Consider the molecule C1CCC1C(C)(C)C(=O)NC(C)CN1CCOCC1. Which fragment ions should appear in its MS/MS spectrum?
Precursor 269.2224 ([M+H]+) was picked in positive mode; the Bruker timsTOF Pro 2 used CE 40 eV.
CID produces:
[86.0609,5] C4H8NO+|[97.1018,7] C7H13+|[100.0765,7] C5H10NO+|[112.0760,3] C6H10NO+|[126.0920,3] C7H12NO+|[127.0994,6] C7H13NO+|[128.1073,6] C7H14NO+|[139.0997,3] C8H13NO+|[154.1233,13] C9H16NO+|[182.1544,100] C11H20NO+
